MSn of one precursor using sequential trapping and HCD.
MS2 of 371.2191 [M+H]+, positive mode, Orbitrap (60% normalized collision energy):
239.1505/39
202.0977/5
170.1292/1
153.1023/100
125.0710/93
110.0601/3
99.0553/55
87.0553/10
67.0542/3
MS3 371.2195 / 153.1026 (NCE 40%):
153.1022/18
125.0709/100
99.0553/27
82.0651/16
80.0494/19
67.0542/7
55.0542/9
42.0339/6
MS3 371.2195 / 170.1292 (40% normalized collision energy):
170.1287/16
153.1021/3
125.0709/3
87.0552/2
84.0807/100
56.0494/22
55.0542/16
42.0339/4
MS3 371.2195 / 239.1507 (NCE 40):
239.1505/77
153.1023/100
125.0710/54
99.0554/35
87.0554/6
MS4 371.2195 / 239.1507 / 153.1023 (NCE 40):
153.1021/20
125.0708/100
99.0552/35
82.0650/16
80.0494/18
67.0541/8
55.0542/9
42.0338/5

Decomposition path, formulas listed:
C19H27N6O2+, minus C11H14N4O gives C8H13N2O+
C19H27N6O2+, minus C11H11N3O gives C8H16N3O+
C19H27N6O2+, minus C8H8N2 gives C11H19N4O2+, minus C3H6N2O gives C8H13N2O+
Molecular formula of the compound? C19H26N6O2
Best-matching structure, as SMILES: Cc1nc2ccccc2n1CCNC(=O)N1CCC(N2CCNC2=O)CC1
Best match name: N-[2-(2-methyl-1H-1,3-benzodiazol-1-yl)ethyl]-4-(2-oxoimidazolidin-1-yl)piperidine-1-carboxamide
